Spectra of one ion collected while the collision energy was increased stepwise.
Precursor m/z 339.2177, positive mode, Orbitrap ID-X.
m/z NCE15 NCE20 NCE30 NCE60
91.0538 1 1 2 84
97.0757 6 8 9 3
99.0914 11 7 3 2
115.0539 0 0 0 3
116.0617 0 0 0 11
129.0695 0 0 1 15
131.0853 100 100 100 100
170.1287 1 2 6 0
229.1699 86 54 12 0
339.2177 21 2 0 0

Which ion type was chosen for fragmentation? [M+H]+
Elemental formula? C20H26N4O
Putative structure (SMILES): CC(=Cc1ccccc1)CN1CCN(C)C(c2nc(C3CC3)no2)C1
